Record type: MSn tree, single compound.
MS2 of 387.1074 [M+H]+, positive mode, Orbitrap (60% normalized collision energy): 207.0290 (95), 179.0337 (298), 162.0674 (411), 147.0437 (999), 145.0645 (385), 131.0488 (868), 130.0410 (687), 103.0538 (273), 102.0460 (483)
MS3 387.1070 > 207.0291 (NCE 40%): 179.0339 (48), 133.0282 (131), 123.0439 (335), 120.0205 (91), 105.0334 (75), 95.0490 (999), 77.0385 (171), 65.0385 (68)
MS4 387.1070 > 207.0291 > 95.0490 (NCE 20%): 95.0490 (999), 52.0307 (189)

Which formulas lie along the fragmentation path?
C20H19O8+ -(C10H12O3)-> C10H7O5+ -(C4O4)-> C6H7O+
Formula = C20H18O8
Class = Coumarinolignans
Name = Cleomiscosin A
Smiles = COc1cc(C2Oc3c(OC)cc4ccc(=O)oc4c3OC2CO)ccc1O
Reported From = Hibiscus taiwanensis, Brucea javanica and 10 more
